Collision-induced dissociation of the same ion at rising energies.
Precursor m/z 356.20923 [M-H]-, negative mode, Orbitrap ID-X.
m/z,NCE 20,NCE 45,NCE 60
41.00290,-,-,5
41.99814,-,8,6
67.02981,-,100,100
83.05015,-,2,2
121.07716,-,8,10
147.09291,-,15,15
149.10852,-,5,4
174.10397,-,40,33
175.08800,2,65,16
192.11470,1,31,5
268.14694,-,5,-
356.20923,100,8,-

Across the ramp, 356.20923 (C19H26N5O2-) is the base peak at the low end and 67.02981 (C3H3N2-) at the high end.
1. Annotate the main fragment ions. 192.11470 C10H14N3O-, 175.08800 C10H11N2O-, 174.10397 C10H12N3-, 147.09291 C9H11N2-, 121.07716 C7H9N2-, 67.02981 C3H3N2-
2. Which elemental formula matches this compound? C19H27N5O2
3. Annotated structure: O=C(CCc1n[nH]c2c1CCCC2)NC1CC(Cn2cccn2)CC1O
